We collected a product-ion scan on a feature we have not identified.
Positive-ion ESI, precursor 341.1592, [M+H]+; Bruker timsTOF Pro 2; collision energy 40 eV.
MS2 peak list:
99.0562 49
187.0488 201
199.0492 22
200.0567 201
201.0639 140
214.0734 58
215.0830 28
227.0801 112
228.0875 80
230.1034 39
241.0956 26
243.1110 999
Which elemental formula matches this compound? C16H19F3N4O. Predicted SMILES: CCc1nnc(CNc2cc(C(F)(F)F)ccc2N2CCCC2)o1.
